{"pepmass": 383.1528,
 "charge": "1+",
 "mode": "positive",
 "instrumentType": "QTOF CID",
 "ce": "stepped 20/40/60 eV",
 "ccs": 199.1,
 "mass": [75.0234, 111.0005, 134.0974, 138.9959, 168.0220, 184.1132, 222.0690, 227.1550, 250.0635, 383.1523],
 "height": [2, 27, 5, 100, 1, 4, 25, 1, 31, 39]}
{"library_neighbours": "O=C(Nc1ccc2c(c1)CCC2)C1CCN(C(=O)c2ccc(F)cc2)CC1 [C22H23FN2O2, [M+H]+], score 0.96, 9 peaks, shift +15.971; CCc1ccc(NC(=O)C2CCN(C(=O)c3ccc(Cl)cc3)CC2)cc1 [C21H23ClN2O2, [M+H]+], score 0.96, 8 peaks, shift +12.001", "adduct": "[M+H]+", "neutral_mass": "382.1448", "formula": "C22H23ClN2O2", "precursor_ion": "C22H24ClN2O2+", "fragments": "250.0635 C13H13ClNO2+, 222.0690 C12H13ClNO+, 138.9959 C7H4ClO+, 134.0974 C9H12N+, 111.0005 C6H4Cl+", "rdbe": "12", "smiles": "O=C(Nc1ccc2c(c1)CCC2)C1CCN(C(=O)c2ccc(Cl)cc2)CC1"}
